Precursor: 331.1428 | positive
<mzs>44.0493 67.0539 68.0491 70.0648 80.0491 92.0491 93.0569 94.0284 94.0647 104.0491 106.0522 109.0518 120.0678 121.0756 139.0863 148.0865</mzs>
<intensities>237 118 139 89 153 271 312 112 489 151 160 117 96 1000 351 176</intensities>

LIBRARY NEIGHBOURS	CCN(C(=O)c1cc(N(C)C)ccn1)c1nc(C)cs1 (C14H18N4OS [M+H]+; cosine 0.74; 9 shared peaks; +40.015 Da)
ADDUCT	[M+H]+
CANDIDATE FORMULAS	C12H24ClFN2O5 (-0.8 ppm), C13H22N4O4S (-2.0 ppm), C13H25ClF2N2OS (+3.3 ppm); 29 CHNOPSFCl formulas within 5 ppm
FORMULA	C13H22N4O4S
RDBE	5
SMILES	CCOCCNS(=O)(=O)c1cccc(N(C)CC(=O)NC)n1
INSTRUMENT	Orbitrap ID-X
COLLISION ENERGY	60% (normalized)
